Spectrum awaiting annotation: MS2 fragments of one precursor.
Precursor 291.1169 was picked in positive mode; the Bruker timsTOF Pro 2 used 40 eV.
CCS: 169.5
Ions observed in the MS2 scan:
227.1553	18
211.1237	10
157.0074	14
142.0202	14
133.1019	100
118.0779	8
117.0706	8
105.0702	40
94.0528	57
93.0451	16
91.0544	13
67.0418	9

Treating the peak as [M+H]+ leaves a neutral of 291.1169 - 1.0073 = 290.1096 Da.
My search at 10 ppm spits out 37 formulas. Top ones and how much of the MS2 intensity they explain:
C12H19FN2O3S -1.4 ppm, 91%
C10H13F3N6O -2.3 ppm, 85%
C15H18N2O2S +2.5 ppm, 100%
C10H19ClN6S +5.4 ppm, 86%
C12H22N2O2S2 -9.1 ppm, 88%
Formula C15H18N2O2S matches the most product ion signal (+2.5 ppm, 8 rings plus double bonds).
What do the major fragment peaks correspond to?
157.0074 C5H5N2O2S+, loss of C10H14
133.1019 C10H13+, loss of C5H6N2O2S
118.0779 C9H10+, loss of C6H9N2O2S
117.0706 C9H9+, loss of C6H10N2O2S
94.0528 C5H6N2+, loss of C10H13O2S
93.0451 C5H5N2+, loss of C10H14O2S
Which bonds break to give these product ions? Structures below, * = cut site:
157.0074 *S(=O)(=O)Nc1ccncc1
133.1019 *c1c(C)c(C)cc(C)c1C
94.0528 *Nc1ccncc1
93.0451 *Nc1ccncc1
Identified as Cc1cc(C)c(C)c(S(=O)(=O)Nc2ccncc2)c1C (molecular formula C15H18N2O2S).
